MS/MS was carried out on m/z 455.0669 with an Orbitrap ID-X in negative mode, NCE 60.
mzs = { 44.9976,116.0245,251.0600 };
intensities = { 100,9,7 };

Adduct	[M+HCOO]-
Neutral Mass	410.0683
Formula	C17H16F2N4O2S2
Rdbe	11
Name	1-[(3-{[(3,5-DIFLUOROPHENYL)METHYL]SULFANYL}-[1,2,4]TRIAZOLO[4,3-A]PYRIDIN-8-YL)SULFONYL]PYRROLIDINE
Smiles	O=S(=O)(c1cccn2c(SCc3cc(F)cc(F)c3)nnc12)N1CCCC1
